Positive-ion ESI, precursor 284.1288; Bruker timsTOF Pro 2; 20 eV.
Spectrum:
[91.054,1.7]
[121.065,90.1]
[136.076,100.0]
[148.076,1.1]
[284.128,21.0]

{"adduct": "[M+H]+", "neutral_mass": "283.1208", "candidate_formulas": "C9H19ClFN5O2 (+1.4 ppm), C8H19FN5O3P (+2.0 ppm), C17H17NO3 (+2.4 ppm), C7H15F2N7O3 (+3.8 ppm), C8H22N5O2PS (-5.9 ppm); 24 CHNOPSFCl formulas within 10 ppm", "formula": "C17H17NO3", "fragments": "136.076 C8H10NO+, 121.065 C8H9O+", "groups": "amide; methoxy; benzene ring", "smiles": "COc1cccc(CC(=O)N2CCOc3ccccc32)c1", "name": "1-(3,4-dihydro-2H-1,4-benzoxazin-4-yl)-2-(3-methoxyphenyl)ethan-1-one"}
